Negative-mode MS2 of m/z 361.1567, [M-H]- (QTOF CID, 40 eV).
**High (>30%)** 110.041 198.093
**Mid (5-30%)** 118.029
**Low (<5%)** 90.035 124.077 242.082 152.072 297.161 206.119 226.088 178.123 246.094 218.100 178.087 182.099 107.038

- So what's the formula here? C19H23FN2O4
- Structure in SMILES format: c1cc(F)c(NC(=O)C2CCCCC2C(=O)N2CCCC2)cc1C(=O)O
